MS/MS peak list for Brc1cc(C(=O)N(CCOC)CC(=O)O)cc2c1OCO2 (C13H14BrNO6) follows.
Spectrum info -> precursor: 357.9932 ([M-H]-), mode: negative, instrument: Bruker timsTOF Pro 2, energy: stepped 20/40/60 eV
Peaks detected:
Intense: 78.918; 357.992
Moderate: 172.041; 194.946; 224.956
Faint: 174.055; 204.066; 253.982; 281.976
CCS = 240.9
